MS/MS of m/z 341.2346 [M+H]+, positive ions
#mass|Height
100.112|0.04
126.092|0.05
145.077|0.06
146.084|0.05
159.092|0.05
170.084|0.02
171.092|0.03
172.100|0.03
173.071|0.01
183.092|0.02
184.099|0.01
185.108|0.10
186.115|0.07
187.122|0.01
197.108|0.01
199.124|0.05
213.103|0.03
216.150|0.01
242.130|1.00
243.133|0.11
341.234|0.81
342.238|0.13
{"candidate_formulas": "C17H29FN4O2 (-0.4 ppm), C10H29FN10S (-2.4 ppm), C20H28N4O (+3.0 ppm); 20 CHNOPSFCl formulas within 10 ppm", "formula": "C20H28N4O", "fragments": "242.130 C14H16N3O+; 186.115 C12H14N2+; 185.108 C12H13N2+", "smiles": "Cc1ccc2[nH]c(C3CCCN(C(=O)N(C)C4CCCC4)C3)nc2c1", "name": "N-cyclopentyl-N-methyl-3-(5-methyl-1H-1,3-benzodiazol-2-yl)piperidine-1-carboxamide", "instrument": "Bruker timsTOF Pro 2", "collision_energy": "20/40/60 eV combined", "ccs": "186.3"}
